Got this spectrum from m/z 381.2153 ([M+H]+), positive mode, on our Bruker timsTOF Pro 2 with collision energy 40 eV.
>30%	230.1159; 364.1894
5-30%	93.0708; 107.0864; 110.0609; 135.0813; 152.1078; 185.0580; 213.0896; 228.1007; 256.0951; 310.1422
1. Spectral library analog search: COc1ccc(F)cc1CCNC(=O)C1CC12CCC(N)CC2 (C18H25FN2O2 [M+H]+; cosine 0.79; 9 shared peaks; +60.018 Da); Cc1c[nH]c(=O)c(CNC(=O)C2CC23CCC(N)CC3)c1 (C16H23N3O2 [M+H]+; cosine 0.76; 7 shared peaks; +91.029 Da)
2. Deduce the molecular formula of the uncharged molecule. C21H27F3N2O
3. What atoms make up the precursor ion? C21H28F3N2O+
4. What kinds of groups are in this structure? amide; primary amine; benzene ring; piperidine; trifluoromethyl
5. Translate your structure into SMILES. NC1CCC2(CC1)CC2C(=O)N1CCC(c2ccc(C(F)(F)F)cc2)CC1
6. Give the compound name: 1-{4-[4-(trifluoromethyl)phenyl]piperidine-1-carbonyl}spiro[2.5]octan-6-amine
